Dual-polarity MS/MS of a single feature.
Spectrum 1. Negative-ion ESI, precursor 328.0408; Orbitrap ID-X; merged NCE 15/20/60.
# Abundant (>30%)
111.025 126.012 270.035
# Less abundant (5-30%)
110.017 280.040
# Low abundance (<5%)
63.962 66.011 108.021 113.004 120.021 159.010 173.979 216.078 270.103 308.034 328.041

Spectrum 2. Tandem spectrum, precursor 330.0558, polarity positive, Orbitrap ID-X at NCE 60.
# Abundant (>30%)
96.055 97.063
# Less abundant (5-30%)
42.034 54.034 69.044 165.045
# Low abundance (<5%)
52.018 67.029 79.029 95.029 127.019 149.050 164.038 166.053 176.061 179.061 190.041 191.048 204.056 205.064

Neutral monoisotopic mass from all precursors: 329.0481 from 328.0408 as [M-H]-, 329.0485 from 330.0558 as [M+H]+.
Formula: C12H12FN3O5S
Fragments: from the [M+H]+ precursor, 97.063 C4H7N3+; 96.055 C4H6N3+; 69.044 C3H5N2+
Name: 2-{2-fluoro-4-[(1-methyl-1H-pyrazol-3-yl)sulfamoyl]phenoxy}acetic acid
Smiles: Cn1ccc(NS(=O)(=O)c2ccc(OCC(=O)O)c(F)c2)n1
